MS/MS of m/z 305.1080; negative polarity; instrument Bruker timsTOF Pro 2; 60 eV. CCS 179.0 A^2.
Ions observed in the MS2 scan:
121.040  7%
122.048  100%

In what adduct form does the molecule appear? [M-H]-
Neutral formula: C14H18N4O2S
Best-matching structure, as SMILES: COc1ccc(NC(=O)NC(C)c2ncc(C)s2)c(C)n1
